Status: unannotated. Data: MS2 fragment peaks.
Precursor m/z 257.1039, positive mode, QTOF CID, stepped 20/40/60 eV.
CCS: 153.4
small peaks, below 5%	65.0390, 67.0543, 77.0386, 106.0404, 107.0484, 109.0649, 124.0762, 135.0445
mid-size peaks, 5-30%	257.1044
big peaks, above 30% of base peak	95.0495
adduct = [M+H]+
neutral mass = 256.0960
precursor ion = C13H13N4O2+
formula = C13H12N4O2
smiles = Cc1ccc(CCc2nc(-c3cnccn3)no2)o1
